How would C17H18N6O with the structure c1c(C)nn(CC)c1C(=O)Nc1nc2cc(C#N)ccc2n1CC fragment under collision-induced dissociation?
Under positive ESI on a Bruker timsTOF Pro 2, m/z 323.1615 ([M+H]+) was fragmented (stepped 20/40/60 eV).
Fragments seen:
m/z 323.162 intensiteit 1.000 C17H19N6O+, m/z 111.092 intensiteit 0.817 C6H11N2+, m/z 185.046 intensiteit 0.428 C9H5N4O+, m/z 83.061 intensiteit 0.424 C4H7N2+, m/z 109.040 intensiteit 0.271 C5H5N2O+, m/z 213.078 intensiteit 0.254 C11H9N4O+, m/z 157.051 intensiteit 0.083 C8H5N4+, m/z 137.071 intensiteit 0.079 C7H9N2O+, m/z 130.041 intensiteit 0.067, m/z 295.130 intensiteit 0.062 C15H15N6O+
